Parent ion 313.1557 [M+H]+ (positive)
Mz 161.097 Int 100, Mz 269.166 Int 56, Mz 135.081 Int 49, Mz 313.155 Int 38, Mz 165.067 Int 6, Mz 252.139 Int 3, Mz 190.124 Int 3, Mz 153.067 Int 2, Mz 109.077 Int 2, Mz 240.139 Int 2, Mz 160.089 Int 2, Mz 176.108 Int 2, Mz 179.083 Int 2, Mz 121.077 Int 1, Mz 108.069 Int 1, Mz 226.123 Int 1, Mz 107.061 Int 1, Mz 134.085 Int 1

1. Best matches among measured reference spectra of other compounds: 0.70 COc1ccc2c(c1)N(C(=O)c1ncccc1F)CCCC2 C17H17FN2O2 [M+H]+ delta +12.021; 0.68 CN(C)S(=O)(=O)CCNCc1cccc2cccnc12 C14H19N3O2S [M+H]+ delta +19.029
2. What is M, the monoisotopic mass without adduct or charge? 312.1474
3. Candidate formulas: C18H20N2O3 (+3.3 ppm), C8H18F2N8O3 (+4.6 ppm), C15H21F5O (-9.1 ppm); 37 CHNOPSFCl formulas within 10 ppm
4. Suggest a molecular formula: C18H20N2O3
5. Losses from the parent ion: CO2 (carbon dioxide) to 269.166
6. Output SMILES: COc1ccc2c(c1)CCCN(C(C(=O)O)c1cccnc1)C2
7. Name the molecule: 2-(7-methoxy-2,3,4,5-tetrahydro-1H-2-benzazepin-2-yl)-2-(pyridin-3-yl)acetic acid
8. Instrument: Bruker timsTOF Pro 2
9. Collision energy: 20 eV
10. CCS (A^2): 173.0
